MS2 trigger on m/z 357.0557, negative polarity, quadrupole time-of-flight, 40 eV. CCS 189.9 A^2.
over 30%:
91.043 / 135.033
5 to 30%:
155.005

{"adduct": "[M-H]-", "neutral_mass": "358.0623", "formula": "C17H14N2O5S", "precursor_ion": "C17H13N2O5S-", "name": "(5-phenyl-1,3-oxazol-2-yl)methyl 4-sulfamoylbenzoate", "smiles": "NS(=O)(=O)c1ccc(C(=O)OCc2ncc(-c3ccccc3)o2)cc1"}
